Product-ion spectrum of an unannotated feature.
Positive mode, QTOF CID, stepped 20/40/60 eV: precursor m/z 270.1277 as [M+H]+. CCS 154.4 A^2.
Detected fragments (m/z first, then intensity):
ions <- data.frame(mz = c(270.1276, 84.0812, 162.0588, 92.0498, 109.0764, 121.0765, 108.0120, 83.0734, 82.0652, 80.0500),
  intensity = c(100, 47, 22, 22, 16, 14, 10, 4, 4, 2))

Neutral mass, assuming [M+H]+: 270.1277 - 1.0073 = 269.1204 Da.
formula_candidates=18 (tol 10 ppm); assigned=C12H19N3O2S; error=+2.3 ppm; rdbe=5
Annotated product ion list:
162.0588 C6H12NO2S+, loss of C6H8N2
121.0765 C7H9N2+, loss of C5H11NO2S
109.0764 C6H9N2+, loss of C6H11NO2S
108.0120 C2H6NO2S+, loss of C10H14N2
92.0498 C6H6N+, loss of C6H14N2O2S
84.0812 C5H10N+, loss of C7H10N2O2S; tetrahydropyridinium (piperidine type)
83.0734 C5H9N+, loss of C7H11N2O2S
82.0652 C5H8N+, loss of C7H12N2O2S
Possible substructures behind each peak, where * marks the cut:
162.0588 *C1CCN(S(C)(=O)=O)CC1
121.0765 *C(*)NCc1ccccn1
109.0764 *NCc1ccccn1
92.0498 *Cc1ccccn1
Spectrum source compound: CS(=O)(=O)N1CCC(NCc2ccccn2)CC1, C12H19N3O2S.
